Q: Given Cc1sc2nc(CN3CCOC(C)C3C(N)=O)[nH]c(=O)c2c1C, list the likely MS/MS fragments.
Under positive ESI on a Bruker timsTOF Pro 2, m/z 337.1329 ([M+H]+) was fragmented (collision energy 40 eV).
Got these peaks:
84.045,17 C4H6NO+
98.060,28 C5H8NO+
99.068,100
100.076,39 C5H10NO+
112.076,33 C6H10NO+
151.032,5 C7H7N2S+
157.097,4 C7H13N2O2+
166.032,62
168.028,4
193.043,95 C9H9N2OS+
195.041,6
195.059,28 C9H11N2OS+
221.074,3 C11H13N2OS+
231.059,15 C12H11N2OS+
233.075,4 C12H13N2OS+
292.111,18 C14H18N3O2S+
Collision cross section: 176.1
